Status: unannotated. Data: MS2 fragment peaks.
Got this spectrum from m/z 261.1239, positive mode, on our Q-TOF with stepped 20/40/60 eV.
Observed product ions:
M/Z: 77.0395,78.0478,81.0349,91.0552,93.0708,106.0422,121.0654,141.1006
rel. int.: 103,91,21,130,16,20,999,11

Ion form [M+H]+; neutral M computed as 261.1239 - 1.0073 = 260.1166.
Of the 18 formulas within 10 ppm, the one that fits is C14H16N2O3 (+2.0 ppm, RDBE 8).
Explaining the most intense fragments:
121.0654 C8H9O+, loss of C6H8N2O2; methoxybenzyl
91.0552 C7H7+, loss of C7H10N2O3; benzyl/tropylium
78.0478 C6H6+, loss of C8H11N2O3
77.0395 C6H5+, loss of C8H12N2O3; phenyl
The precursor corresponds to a C14H16N2O3 species with structure COc1ccc(CNC(=O)NCc2ccco2)cc1.
